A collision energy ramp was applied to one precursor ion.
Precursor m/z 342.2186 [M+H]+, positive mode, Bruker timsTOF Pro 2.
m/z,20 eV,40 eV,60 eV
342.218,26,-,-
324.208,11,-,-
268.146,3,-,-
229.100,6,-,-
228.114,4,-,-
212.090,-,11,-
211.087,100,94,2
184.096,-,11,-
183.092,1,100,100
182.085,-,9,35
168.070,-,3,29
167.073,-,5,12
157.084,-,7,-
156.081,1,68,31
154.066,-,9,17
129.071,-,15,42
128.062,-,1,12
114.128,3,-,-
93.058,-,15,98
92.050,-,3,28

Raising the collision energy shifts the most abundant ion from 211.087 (C13H11N2O+) to 183.092 (C12H11N2+).
FRAGMENTS	324.208 C20H26N3O+, 211.087 C13H11N2O+, 183.092 C12H11N2+, 182.085 C12H10N2+, 167.073 C12H9N+, 156.081 C11H10N+, 93.058 C6H7N+, 92.050 C6H6N+
FORMULA	C20H27N3O2
SMILES	CCC(NC(=O)c1cccc(NCc2ccccn2)c1)C(O)C(C)C
